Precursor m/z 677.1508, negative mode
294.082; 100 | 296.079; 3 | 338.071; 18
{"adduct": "[2M-H]-", "formula": "C15H15ClFN3O3", "instrument": "Bruker timsTOF Pro 2", "collision_energy": "20 eV", "ccs": "250.9"}
